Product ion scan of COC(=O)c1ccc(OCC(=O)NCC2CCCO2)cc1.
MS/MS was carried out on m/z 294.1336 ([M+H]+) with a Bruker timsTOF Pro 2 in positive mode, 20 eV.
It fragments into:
294.134	963	C15H20NO5+
276.123	337	C15H18NO4+
262.108	999	C14H16NO4+
222.077	117	C11H12NO4+
210.077	415	C10H12NO4+
165.055	350	C9H9O3+
114.091	92	C6H12NO+
85.065	580	C5H9O+
